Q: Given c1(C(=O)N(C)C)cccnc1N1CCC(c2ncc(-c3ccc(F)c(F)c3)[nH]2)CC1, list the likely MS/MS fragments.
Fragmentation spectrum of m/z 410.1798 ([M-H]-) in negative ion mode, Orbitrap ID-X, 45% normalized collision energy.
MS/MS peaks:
mz,intensity
93.0453,4
121.0401,2
145.0400,4
147.0561,2
149.0587,10
162.0667,7
164.0822,23
179.0417,3
218.0651,6
219.0730,7
233.0887,100
245.0887,13
262.1153,2
365.1213,13
410.1794,25
